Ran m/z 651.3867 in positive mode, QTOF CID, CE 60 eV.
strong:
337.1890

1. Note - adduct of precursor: [2M+Na]+
2. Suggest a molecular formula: C19H26N2O2
3. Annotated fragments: 337.1890 C19H26N2NaO2+
4. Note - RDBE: 8
